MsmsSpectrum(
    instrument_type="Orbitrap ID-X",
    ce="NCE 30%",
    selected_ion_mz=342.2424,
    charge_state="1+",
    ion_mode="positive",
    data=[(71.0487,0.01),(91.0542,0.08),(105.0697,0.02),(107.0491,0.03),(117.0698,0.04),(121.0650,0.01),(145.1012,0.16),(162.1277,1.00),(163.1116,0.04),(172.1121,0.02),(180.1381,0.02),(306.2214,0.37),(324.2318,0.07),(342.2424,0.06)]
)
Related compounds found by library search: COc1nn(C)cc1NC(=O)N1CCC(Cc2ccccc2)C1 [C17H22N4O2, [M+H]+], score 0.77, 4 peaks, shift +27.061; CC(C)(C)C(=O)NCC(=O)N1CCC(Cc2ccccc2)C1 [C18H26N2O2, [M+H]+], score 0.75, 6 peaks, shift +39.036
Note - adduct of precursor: [M+H]+
Formula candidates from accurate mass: C12H29F2N7O2 (+0.1 ppm), C22H31NO2 (-1.0 ppm), C17H32ClN5 (+1.5 ppm), C17H34F3NS (-3.8 ppm), C19H32FNO3 (-4.4 ppm); 10 CHNOPSFCl formulas within 5 ppm
Predicted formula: C22H31NO2
Key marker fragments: 91.0542 = benzyl/tropylium
Double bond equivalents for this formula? 8
Tentative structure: CCCC(NC(CCC)C(O)c1ccccc1)C(O)c1ccccc1
